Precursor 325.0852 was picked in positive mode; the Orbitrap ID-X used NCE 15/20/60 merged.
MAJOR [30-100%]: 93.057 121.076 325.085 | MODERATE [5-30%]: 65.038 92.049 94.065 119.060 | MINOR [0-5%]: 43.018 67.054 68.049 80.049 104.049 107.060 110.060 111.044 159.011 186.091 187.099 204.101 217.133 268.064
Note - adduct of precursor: [M+H]+. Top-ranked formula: C14H16N2O5S. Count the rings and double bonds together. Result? 8. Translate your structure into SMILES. Cc1cc(S(=O)(=O)N(CC(=O)O)Cc2cccnc2)c(C)o1.
